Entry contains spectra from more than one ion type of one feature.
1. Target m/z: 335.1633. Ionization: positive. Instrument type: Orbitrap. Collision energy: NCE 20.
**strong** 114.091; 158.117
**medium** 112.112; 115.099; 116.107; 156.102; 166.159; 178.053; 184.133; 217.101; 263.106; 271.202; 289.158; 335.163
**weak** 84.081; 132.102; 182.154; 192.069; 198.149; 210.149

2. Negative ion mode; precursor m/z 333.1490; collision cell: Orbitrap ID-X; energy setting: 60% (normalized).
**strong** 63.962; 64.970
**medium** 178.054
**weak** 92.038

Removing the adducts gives 334.1560 from 335.1633 as [M+H]+; 334.1563 from 333.1490 as [M-H]-.
1. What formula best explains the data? C14H26N2O5S
2. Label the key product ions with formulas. from the [M-H]- precursor, 178.054 C6H12NO3S-; 64.970 HO2S-; 63.962 O2S-
3. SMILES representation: CC1(C)CCN(S(=O)(=O)N2CCOC(C)(C)C2)C(C(=O)O)C1
